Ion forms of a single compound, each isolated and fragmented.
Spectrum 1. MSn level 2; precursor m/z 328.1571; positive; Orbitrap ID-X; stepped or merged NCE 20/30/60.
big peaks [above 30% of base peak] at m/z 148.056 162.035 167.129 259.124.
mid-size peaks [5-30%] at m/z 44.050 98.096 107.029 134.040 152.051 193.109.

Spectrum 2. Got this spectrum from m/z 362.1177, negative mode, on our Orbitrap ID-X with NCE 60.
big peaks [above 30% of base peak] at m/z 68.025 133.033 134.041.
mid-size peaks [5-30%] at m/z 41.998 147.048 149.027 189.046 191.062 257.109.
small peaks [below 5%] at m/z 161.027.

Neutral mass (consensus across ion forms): 327.1498 from 328.1571 as [M+H]+, 327.1483 from 362.1177 as [M+Cl]-
- Determine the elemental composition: C17H18FN5O
- Write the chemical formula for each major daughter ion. from the [M+Cl]- precursor, 257.109 C15H14FN2O-; 134.041 C8H5FN-; 133.033 C8H4FN-; 68.025 C2H2N3-; 41.998 CNO-
- Top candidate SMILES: O=C(c1cc2cc(F)ccc2[nH]1)N1CCCC(Cn2ccnn2)C1
